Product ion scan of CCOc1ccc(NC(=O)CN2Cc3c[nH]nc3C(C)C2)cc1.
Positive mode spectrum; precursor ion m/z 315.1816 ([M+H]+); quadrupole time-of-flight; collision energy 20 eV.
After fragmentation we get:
[
(109.0765, 3%) <C6H9N2+>
(121.0764, 3%) <C7H9N2+>
(138.1029, 40%) <C7H12N3+>
(150.1029, 100%) <C8H12N3+>
(207.1132, 18%) <C11H15N2O2+>
(315.1822, 68%) <C17H23N4O2+>
]
CCS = 184.4
